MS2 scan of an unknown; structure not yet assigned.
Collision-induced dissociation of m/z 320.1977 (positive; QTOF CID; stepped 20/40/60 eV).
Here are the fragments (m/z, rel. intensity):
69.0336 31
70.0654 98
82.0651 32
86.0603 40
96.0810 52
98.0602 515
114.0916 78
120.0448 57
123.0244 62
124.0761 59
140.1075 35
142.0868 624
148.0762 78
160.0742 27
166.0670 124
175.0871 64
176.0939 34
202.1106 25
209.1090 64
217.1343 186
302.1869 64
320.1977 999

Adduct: [M+H]+
Precursor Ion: C17H26N3O3+
Neutral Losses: H2O (water) to 302.1869
Diagnostic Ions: 70.0654 = pyrrolinium (proline/pyrrolidine immonium)
Formula: C17H25N3O3
Groups: lactam; phenol; alcohol; tertiary amine; aniline nitrogen; benzene ring; piperazine
Smiles: O=C1CCCN1CC(O)CN1CCN(c2cccc(O)c2)CC1
